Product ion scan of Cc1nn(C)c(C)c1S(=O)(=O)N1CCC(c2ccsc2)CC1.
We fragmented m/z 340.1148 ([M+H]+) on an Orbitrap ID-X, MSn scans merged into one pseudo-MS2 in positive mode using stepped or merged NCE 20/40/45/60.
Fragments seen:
mz,intensity
43.0291,10
56.0494,75
109.0759,13
110.0837,12
125.0708,13
166.0685,11
173.0380,76
340.1145,100
